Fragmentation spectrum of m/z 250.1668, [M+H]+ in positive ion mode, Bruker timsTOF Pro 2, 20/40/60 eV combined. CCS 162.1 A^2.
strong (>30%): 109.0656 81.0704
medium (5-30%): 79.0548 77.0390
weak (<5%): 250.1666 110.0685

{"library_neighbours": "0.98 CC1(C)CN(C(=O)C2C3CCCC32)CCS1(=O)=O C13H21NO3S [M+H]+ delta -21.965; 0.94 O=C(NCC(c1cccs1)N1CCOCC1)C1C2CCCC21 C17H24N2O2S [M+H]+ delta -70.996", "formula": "C12H19N5O", "fragments": "109.0656 C7H9O+, 81.0704 C6H9+, 79.0548 C6H7+, 77.0390 C6H5+", "smiles": "CCCC(NC(=O)C1C2CCCC21)c1nnn[nH]1", "name": "N-[1-(1H-1,2,3,4-tetrazol-5-yl)butyl]bicyclo[3.1.0]hexane-6-carboxamide"}
